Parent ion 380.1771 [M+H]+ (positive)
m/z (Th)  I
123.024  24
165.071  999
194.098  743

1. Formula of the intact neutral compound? C22H22FN3O2
2. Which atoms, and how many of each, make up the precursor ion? C22H23FN3O2+
3. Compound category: Carbonyl compounds
4. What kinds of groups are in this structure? ketone; tertiary amine; benzene ring; imidazole; aryl fluoride
5. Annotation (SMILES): n1(C2=CCN(CCCC(=O)c3ccc(F)cc3)CC2)c(=O)[nH]c2ccccc21
6. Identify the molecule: droperidol
7. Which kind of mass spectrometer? Orbitrap ID-X
8. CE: NCE 30%
